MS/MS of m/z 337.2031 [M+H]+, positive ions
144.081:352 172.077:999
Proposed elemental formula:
C20H24N4O
Peak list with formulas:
172.077 C11H10NO+; 144.081 C10H10N+
Substructure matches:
tertiary amine, benzene ring, pyridine, piperidine, pyrazole
Structure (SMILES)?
Cn1cc(C2CCN(Cc3cc4ccccc4n(C)c3=O)CC2)cn1
Known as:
1-methyl-3-{[4-(1-methyl-1H-pyrazol-4-yl)piperidin-1-yl]methyl}-1,2-dihydroquinolin-2-one
Instrument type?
Bruker timsTOF Pro 2
Which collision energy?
40 eV
Collision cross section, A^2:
187.2
